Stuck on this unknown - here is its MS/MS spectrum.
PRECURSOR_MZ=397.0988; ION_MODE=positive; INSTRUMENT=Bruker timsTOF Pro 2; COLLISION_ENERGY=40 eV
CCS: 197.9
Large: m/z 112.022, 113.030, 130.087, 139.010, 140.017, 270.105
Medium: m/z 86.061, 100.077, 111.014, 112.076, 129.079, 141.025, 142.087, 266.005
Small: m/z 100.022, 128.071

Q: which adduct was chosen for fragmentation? [M+H]+
Which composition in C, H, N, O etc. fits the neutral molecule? C18H21ClN2O4S
What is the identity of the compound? (4-{2-[(4-chlorophenoxy)methyl]-4-methyl-1,3-thiazole-5-carbonyl}-5-methylmorpholin-2-yl)methanol
Annotation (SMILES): Cc1nc(COc2ccc(Cl)cc2)sc1C(=O)N1CC(CO)OCC1C
